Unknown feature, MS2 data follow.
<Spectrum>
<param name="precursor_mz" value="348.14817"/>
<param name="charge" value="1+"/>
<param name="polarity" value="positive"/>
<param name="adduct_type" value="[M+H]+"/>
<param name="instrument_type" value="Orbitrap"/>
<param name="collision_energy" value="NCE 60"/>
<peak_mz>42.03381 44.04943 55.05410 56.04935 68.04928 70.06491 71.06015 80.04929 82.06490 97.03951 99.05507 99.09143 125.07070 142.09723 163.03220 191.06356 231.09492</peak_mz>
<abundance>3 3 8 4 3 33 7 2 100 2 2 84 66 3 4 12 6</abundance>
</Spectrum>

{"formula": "C16H21N5O2S", "smiles": "N#Cc1c(NC(=O)CN2CCC(NC(N)=O)C2)sc2c1CCCC2", "name": "2-[3-(carbamoylamino)pyrrolidin-1-yl]-N-(3-cyano-4,5,6,7-tetrahydro-1-benzothiophen-2-yl)acetamide"}
